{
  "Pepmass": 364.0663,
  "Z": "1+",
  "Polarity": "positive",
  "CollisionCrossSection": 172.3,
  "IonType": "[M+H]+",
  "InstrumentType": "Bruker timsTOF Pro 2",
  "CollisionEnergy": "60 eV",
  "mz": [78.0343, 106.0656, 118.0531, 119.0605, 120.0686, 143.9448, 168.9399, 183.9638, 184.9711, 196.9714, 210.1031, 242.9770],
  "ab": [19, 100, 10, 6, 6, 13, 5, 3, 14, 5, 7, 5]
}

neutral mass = 363.0582
formula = C16H18BrN3O2
fragments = 210.1031 C13H12N3+, 184.9711 C6H6BrN2+, 118.0531 C7H6N2+, 106.0656 C7H8N+, 78.0343 C5H4N+
rdbe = 9
smiles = CCOC(=O)c1nc(N(C)CCc2ccccn2)ccc1Br
name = ethyl 3-bromo-6-{methyl[2-(pyridin-2-yl)ethyl]amino}pyridine-2-carboxylate
